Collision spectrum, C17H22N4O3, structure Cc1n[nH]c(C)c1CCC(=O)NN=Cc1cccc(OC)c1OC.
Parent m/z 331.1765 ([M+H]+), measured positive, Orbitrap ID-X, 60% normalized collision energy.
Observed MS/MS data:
abundant (over 30%): m/z 109.076 [C6H9N2+]
less abundant (5 to 30%): m/z 68.049, 136.052 [C8H8O2+], 137.060 [C8H9O2+], 149.047 [C8H7NO2+], 181.097 [C9H13N2O2+]
low abundance (up to 5%): m/z 97.076 [C5H9N2+], 122.036 [C7H6O2+], 123.092 [C7H11N2+], 148.063 [C8H8N2O+], 151.075, 151.087 [C8H11N2O+], 166.074 [C8H10N2O2+]
